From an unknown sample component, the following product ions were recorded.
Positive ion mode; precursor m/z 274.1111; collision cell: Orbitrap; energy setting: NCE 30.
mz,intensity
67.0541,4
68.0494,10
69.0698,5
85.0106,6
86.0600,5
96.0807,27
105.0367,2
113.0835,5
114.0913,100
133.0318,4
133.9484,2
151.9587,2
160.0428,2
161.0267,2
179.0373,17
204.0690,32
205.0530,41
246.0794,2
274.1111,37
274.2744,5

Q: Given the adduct [M+H]+, what is the neutral mass? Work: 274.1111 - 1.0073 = 273.1038 Da.
Candidates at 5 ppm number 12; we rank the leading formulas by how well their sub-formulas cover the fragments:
C12H19NO4S +1.3 ppm, 98%
C10H13F2N5O2 +0.3 ppm, 95%
C10H21F2NOS2 +2.1 ppm, 73%
C13H12FN5O +4.5 ppm, 71%
Discriminating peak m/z 85.0106: C12H19NO4S explains as C4H5S+; C10H13F2N5O2 has no candidate.
Highest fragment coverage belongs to C12H19NO4S, which deviates by +1.3 ppm and has RDBE 4.
Fragment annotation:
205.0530 C8H13O4S+, loss of C4H7N
204.0690 C8H14NO3S+, loss of C4H6O
114.0913 C6H12NO+, loss of C6H8O3S
96.0807 C6H10N+, loss of C6H10O4S
68.0494 C4H6N+, loss of C8H14O4S
The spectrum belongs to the C12H19NO4S compound O=C(C1CCCCS1(=O)=O)N1CCOCC12CC2.
